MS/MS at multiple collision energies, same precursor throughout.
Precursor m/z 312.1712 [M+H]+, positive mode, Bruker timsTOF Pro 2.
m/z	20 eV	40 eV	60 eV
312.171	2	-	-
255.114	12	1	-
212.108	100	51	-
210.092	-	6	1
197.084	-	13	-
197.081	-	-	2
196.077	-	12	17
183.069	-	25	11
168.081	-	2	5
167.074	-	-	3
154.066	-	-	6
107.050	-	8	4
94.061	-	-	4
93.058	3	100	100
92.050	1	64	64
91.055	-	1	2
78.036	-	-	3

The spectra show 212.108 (C14H14NO+) as the strongest signal at low energy, with 93.058 (C6H7N+) taking its place at high energy.
Fragments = 255.114 C15H15N2O2+; 212.108 C14H14NO+; 197.084 C13H11NO+; 196.077 C13H10NO+; 183.069 C12H9NO+; 93.058 C6H7N+; 92.050 C6H6N+
Formula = C18H21N3O2
Smiles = C(=C)CNC(=O)NC(C)c1cccc(OCc2ccccn2)c1
